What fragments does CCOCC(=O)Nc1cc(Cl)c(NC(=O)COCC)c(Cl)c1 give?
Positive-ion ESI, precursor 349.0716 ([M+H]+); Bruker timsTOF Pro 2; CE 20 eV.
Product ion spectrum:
Peak m/z,relative abundance,label
165.021,3,
188.998,27,C7H7Cl2N2+
203.012,2,
205.021,2,
228.994,68,C9H7Cl2N2O+
245.024,4,C10H11Cl2N2O+
263.036,83,C10H13Cl2N2O2+
275.036,78,C11H13Cl2N2O2+
291.068,100,C12H17Cl2N2O2+
349.076,9,
Ion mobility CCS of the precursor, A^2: 184.5
